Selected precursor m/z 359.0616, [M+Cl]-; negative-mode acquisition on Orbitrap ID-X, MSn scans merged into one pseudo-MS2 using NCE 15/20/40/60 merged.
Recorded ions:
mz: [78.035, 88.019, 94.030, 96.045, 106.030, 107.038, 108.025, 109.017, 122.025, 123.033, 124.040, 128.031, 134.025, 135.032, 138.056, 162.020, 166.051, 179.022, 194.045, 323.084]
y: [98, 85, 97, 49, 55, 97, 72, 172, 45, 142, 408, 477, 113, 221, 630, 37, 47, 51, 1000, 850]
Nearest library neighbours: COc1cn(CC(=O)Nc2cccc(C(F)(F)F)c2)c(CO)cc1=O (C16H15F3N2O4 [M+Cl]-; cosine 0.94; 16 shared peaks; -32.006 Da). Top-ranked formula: C15H14F2N2O4. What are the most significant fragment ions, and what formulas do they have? 323.084 C15H13F2N2O4-, 194.045 C9H8NO4-, 138.056 C7H8NO2-, 128.031 C6H4F2N-, 124.040 C6H6NO2-. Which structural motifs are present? amide, alcohol, methoxy, benzene ring, pyridine, aryl fluoride. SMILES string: COc1cn(CC(=O)Nc2ccc(F)cc2F)c(CO)cc1=O.
